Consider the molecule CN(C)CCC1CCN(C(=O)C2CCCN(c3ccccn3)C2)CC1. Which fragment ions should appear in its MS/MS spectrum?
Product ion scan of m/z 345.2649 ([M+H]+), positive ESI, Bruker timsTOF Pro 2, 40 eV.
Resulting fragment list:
big peaks [above 30% of base peak]: 161.1081 [C10H13N2+]; 189.1031 [C11H13N2O+]. mid-size peaks [5-30%]: 107.0606 [C6H7N2+]; 112.1124 [C7H14N+]; 121.0765 [C7H9N2+]; 133.0766 [C8H9N2+]. small peaks [below 5%]: 94.0651 [C6H8N+]; 96.0447 [C5H6NO+]; 171.0921 [C11H11N2+]; 345.2645 [C20H33N4O+].
CCS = 192.2
